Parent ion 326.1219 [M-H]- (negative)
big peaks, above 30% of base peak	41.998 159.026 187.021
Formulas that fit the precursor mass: C19H21NO2S (-0.4 ppm), C11H23ClFN5OS (-1.3 ppm), C13H27Cl2N3S (-3.4 ppm), C14H21F4NOS (+3.6 ppm), C14H16F3N5O (-4.6 ppm); 21 CHNOPSFCl formulas within 5 ppm. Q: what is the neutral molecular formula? C19H21NO2S. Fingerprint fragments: 41.998 = cyanate. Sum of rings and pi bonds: 10. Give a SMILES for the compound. O=C(NCC(O)c1ccc(-c2cccs2)cc1)C1CC=CCC1. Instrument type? Orbitrap ID-X. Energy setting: NCE 60%.
